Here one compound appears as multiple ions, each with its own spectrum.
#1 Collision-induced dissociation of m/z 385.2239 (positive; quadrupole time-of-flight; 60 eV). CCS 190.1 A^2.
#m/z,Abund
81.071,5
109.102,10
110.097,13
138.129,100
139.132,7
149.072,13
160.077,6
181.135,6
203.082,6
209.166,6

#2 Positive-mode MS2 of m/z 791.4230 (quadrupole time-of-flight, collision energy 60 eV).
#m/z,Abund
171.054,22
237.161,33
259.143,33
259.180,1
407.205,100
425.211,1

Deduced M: 384.2166 from 385.2239 as [M+H]+; 384.2169 from 791.4230 as [2M+Na]+.
{"formula": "C21H28N4O3", "fragments": "from the [2M+Na]+ precursor, 407.205 C21H28N4NaO3+, 171.054 C8H8N2NaO+", "smiles": "COc1ccc(-c2noc(CCC(=O)N3CCC4(CCNCC4)CC3)n2)cc1"}
